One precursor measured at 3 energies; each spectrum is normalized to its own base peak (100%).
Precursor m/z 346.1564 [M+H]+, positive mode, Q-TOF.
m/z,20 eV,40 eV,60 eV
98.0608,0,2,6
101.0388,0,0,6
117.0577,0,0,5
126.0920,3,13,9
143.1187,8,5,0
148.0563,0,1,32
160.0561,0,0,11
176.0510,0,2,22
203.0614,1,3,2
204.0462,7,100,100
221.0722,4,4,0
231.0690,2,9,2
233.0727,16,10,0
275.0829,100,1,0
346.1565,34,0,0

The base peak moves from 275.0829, C14H12FN2O3+, at the lowest energy to 204.0462, C11H7FNO2+, at the highest.
1. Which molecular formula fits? C18H20FN3O3
2. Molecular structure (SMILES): c12cc(F)cc(C)c1[nH]cc(C(=O)NCCC(=O)N1CCCC1)c2=O
